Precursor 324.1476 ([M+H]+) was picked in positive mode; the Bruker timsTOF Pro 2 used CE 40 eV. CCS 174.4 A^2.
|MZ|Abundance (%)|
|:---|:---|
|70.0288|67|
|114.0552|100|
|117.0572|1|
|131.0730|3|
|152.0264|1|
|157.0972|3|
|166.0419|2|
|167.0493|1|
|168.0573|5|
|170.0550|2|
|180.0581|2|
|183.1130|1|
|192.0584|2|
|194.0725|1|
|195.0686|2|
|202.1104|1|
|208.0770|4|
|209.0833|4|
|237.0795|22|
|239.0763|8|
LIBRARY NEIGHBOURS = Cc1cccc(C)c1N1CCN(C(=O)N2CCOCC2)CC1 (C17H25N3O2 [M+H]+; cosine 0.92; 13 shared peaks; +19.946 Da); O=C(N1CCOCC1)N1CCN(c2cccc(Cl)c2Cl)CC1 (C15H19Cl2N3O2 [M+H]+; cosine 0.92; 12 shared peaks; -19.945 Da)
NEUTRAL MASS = 323.1401
FORMULA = C16H22ClN3O2
SMILES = Cc1c(Cl)cccc1N1CCN(C(=O)N2CCOCC2)CC1
NAME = 4-[4-(3-chloro-2-methylphenyl)piperazine-1-carbonyl]morpholine
